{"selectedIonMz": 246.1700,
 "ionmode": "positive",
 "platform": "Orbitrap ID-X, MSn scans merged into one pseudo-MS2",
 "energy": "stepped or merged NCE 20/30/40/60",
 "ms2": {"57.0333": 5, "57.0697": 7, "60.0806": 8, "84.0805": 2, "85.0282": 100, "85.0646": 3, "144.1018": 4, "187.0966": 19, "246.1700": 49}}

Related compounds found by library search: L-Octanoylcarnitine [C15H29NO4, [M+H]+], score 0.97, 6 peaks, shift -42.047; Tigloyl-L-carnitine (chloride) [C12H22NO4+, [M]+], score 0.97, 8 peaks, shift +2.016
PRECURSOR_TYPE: [M]+
Predicted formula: C12H24NO4+
Annotated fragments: 187.0966 C9H15O4+; 85.0282 C4H5O2+; 60.0806 C3H10N+; 57.0697 C4H9+; 57.0333 C3H5O+
To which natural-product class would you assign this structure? Fatty acids; Fatty esters
Q: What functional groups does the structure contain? carboxylic acid; ester; quaternary ammonium
Can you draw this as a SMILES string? CC(C)CC(=O)OC(CC(=O)O)C[N+](C)(C)C
Proposed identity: isovaleryl-l-carnitine
Known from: Panax ginseng
